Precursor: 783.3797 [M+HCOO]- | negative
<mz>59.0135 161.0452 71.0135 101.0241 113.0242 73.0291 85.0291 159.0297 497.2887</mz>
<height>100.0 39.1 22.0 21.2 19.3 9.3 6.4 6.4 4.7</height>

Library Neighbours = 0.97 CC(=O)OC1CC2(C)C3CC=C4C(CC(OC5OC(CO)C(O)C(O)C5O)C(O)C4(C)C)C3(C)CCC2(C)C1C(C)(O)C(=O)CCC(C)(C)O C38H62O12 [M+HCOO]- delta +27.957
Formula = C38H58O14
Fragments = 161.0452 C6H9O5-; 113.0242 C5H5O3-; 101.0241 C4H5O3-; 71.0135 C3H3O2-; 59.0135 C2H3O2-
Diagnostic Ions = 113.0242 = hexuronic-acid or hexose ring fragment; 59.0135 = acetate or sugar cross-ring ion
Smiles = COC1CC(OC2CCC3(C)C(CCC4C3CCC3(C)C(C5=CC(=O)OC5)C(OC(C)=O)CC43O)C2)OC(C)C1OC1OC(CO)C(O)C(O)C1O
Name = Urechitoxin
Instrument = Orbitrap ID-X
Collision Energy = NCE 30
